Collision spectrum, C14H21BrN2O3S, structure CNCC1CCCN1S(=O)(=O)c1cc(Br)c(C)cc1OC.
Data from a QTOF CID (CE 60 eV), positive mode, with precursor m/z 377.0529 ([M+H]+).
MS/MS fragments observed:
• Mz 90.046 Int 100 C7H6+
• Mz 168.966 Int 87 C7H6Br+
• Mz 92.062 Int 76 C7H8+
• Mz 91.055 Int 66 C7H7+
• Mz 89.039 Int 44 C7H5+
• Mz 70.066 Int 32 C4H8N+
• Mz 108.057 Int 30
